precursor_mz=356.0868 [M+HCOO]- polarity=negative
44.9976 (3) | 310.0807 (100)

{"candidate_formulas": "C14H12F3N3O2 (+1.4 ppm), C11H13F4N3O3 (-2.3 ppm), C12H23ClNO2PS (+3.3 ppm), C11H14ClN7O2 (-3.7 ppm); 26 CHNOPSFCl formulas within 5 ppm", "formula": "C14H12F3N3O2", "precursor_ion": "C15H13F3N3O4-", "fragments": "310.0807 C14H11F3N3O2-", "neutral_losses": "CH2O2 (formic acid from the adduct) to 310.0807", "smiles": "COc1ncc(C(=O)NCc2ccccc2C(F)(F)F)cn1", "name": "2-METHOXY-N-{[2-(TRIFLUOROMETHYL)PHENYL]METHYL}PYRIMIDINE-5-CARBOXAMIDE", "instrument": "Orbitrap ID-X", "collision_energy": "15% (normalized)"}
